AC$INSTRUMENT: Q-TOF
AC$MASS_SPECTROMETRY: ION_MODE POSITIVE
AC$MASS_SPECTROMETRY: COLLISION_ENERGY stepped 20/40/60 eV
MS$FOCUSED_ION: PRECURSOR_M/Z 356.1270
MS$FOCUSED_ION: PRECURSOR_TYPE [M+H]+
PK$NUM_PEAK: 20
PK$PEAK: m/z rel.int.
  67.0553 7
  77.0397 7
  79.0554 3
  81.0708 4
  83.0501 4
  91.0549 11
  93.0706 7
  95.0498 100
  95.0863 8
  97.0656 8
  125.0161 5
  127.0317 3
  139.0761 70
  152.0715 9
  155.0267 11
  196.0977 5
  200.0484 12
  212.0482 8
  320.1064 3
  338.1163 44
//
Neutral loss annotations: H2O (water) to 338.1163
Which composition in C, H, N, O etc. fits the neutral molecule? C17H22ClNO5
Top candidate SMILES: Cc1ccc(Cl)c(OCC(=O)NCC(C(=O)O)C2CCOCC2)c1
